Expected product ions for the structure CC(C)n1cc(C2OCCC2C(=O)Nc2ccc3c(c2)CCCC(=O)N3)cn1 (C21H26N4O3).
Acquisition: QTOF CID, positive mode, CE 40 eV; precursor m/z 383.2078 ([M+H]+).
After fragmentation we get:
383.208   3%
323.151   3%
255.121   12%
203.082   100%
185.072   6%
181.134   5%
177.103   6%
175.087   26%
147.093   3%
147.056   3%
139.088   31%
132.081   3%
121.077   22%
94.066   4%
Ion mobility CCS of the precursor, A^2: 209.8
